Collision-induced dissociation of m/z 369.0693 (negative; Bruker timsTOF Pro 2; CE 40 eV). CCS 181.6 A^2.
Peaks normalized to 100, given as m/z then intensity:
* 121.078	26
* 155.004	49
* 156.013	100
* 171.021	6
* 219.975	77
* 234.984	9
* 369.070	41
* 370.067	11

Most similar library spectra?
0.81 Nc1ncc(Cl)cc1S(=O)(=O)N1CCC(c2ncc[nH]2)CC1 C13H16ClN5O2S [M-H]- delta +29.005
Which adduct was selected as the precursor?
[M-H]-
Possible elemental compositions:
C14H18N4O4S2 (-1.0 ppm), C10H19F4N2O4PS (+7.2 ppm), C15H22ClF2O2PS (+8.4 ppm); 161 CHNOPSFCl formulas within 10 ppm
Formula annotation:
C14H18N4O4S2
Identify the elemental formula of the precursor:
C14H17N4O4S2-
Sum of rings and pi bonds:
8
Q: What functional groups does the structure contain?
sulfonamide; benzene ring; piperidine; imidazole
Enter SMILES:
NS(=O)(=O)c1cccc(S(=O)(=O)N2CCC(c3ncc[nH]3)CC2)c1
Any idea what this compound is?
3-{[4-(1H-imidazol-2-yl)piperidin-1-yl]sulfonyl}benzene-1-sulfonamide
